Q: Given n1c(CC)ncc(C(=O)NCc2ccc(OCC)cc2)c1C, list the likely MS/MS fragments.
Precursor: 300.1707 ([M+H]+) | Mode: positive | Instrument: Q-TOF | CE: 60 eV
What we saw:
strong (>30%): 107.0497 77.0395
medium (5-30%): 79.0551
